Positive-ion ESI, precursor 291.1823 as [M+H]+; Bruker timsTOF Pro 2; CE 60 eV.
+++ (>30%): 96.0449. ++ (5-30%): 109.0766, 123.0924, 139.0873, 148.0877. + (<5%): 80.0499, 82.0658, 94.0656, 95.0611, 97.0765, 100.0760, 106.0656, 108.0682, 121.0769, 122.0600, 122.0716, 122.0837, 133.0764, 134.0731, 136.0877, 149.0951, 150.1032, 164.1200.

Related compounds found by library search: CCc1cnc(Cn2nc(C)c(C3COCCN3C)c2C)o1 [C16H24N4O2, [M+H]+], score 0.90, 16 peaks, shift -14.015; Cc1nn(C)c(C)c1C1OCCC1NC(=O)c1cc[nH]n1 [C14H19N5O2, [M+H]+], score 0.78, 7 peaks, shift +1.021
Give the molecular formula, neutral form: C15H22N4O2
Can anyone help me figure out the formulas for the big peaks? 148.0877 C8H10N3+, 139.0873 C7H11N2O+, 123.0924 C7H11N2+, 109.0766 C6H9N2+, 96.0449 C5H6NO+
Can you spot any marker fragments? 100.0760 = methylene-morpholinium
Determine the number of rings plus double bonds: 7
Identify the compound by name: 3-{3,5-dimethyl-1-[(5-methyl-1,3-oxazol-2-yl)methyl]-1H-pyrazol-4-yl}-4-methylmorpholine
Proposed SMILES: c1(C2COCCN2C)c(C)nn(Cc2ncc(C)o2)c1C
